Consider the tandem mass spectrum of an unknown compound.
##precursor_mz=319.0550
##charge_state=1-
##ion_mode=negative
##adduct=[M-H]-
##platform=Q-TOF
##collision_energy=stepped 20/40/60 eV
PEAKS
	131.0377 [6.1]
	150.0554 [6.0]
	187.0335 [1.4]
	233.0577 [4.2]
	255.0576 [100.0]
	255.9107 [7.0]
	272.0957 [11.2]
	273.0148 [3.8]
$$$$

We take [M-H]-, so the intact neutral weighs 319.0550 + 1.0073 = 320.0623 Da.
Formula: C12H11F3N2O5, +0.8 ppm, RDBE 7 (one of 89 candidates at 10 ppm).
What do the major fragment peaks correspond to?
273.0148 C10H4F3N2O4-, loss of C2H6O
255.0576 C11H9F2N2O3-, loss of CHFO2
150.0554 C8H8NO2-, loss of C4H2F3NO3
131.0377 C8H5NO-, loss of C4H5F3NO4
The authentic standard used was 5-{[2-oxo-1-(2,2,2-trifluoroethyl)pyrrolidin-3-yl]carbamoyl}furan-2-carboxylic acid, C12H11F3N2O5, SMILES O=C(O)c1ccc(C(=O)NC2CCN(CC(F)(F)F)C2=O)o1.
The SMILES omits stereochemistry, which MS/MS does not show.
